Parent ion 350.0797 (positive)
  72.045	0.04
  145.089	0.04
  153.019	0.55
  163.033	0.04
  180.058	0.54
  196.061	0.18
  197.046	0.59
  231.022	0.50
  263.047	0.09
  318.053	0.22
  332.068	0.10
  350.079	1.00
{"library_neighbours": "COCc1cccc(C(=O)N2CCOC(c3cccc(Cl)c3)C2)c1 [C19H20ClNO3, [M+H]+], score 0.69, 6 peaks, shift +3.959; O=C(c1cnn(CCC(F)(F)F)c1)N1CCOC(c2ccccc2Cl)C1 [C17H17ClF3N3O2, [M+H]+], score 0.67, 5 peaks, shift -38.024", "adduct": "[M+H]+", "formula": "C17H16ClNO5", "fragments": "197.046 C9H9O5+; 180.058 C10H11ClN+; 153.019 C7H5O4+", "smiles": "COC(=O)c1ccc(C(=O)N2CCOC(c3cccc(Cl)c3)C2)o1", "instrument": "Bruker timsTOF Pro 2", "collision_energy": "20 eV", "ccs": "184.2"}
